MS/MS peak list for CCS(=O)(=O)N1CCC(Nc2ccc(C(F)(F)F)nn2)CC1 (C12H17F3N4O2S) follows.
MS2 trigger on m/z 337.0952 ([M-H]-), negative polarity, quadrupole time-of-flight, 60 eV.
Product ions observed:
63.963:9[O2S-] 68.996:8[CF3-] 87.005:8 93.002:14[C2H5O2S-] 94.010:42 111.999:16 113.008:34 114.016:22[C5H2F2N-] 134.022:7 140.030:7 148.025:8 157.077:10 161.034:41[C6H4F3N2-] 162.029:100[C5H3F3N3-] 188.044:58[C7H5F3N3-] 245.102:29[C10H12F3N4-]
CCS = 174.6
